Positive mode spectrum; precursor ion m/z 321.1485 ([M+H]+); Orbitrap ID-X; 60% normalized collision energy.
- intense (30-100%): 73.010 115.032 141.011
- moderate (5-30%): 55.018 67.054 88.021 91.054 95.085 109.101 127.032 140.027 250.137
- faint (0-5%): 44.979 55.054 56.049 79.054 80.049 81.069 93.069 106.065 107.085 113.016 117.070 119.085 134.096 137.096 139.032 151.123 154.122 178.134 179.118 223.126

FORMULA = C14H20N6OS
SMILES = Cc1cnc(NC(=O)CC2(Cn3cnnn3)CCCCC2)s1
